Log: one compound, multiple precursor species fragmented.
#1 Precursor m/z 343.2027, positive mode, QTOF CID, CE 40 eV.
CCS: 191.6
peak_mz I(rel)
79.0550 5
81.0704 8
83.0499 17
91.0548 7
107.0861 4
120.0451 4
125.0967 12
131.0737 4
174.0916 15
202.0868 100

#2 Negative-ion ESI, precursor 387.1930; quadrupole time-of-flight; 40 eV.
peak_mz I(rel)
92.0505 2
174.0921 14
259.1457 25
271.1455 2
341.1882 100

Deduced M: 342.1954 from 343.2027 as [M+H]+; 342.1948 from 387.1930 as [M+HCOO]-.
From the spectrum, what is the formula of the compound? C20H26N2O3. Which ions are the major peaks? from the [M+HCOO]- precursor, 341.1882 C20H25N2O3-, 259.1457 C15H19N2O2-, 174.0921 C11H12NO-. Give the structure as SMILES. c1cc(NC(=O)C2CC2C)cc(C(=O)NC2(C)CCOC2C2CC2)c1.
